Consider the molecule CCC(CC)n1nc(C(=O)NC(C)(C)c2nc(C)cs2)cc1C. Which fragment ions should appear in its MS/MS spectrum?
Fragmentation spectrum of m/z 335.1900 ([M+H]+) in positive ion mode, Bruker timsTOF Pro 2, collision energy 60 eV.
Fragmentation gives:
- INTENSE (> 30 %): 109.0404 [C5H5N2O+], 140.0540 [C7H10NS+]
- MODERATE (5–30 %): 73.0113, 100.0222 [C4H6NS+], 112.0224
Collision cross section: 184.9
